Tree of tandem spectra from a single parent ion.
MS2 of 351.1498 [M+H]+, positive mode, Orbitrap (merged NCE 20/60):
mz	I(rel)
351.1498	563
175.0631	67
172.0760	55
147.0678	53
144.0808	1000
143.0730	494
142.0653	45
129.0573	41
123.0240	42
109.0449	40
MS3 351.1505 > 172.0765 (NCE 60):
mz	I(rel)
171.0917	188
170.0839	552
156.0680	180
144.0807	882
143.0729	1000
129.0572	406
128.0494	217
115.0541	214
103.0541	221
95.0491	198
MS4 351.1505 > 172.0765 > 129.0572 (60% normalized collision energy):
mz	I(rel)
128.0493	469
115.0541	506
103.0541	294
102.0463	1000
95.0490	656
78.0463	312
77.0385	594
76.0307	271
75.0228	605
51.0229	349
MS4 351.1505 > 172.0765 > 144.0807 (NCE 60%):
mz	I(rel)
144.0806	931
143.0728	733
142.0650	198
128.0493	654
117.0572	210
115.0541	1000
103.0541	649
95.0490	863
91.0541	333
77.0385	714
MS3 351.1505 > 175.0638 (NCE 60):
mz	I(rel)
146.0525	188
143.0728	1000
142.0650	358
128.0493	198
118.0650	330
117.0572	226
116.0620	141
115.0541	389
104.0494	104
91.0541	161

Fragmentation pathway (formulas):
C21H20FN2O2+ -(C11H11FN)-> C10H9NO2+
Formula: C21H19FN2O2
Resolved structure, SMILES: Cc1cc(C(=O)N2CCC(O)(c3ccc(F)cc3)C2)c2ccccc2n1
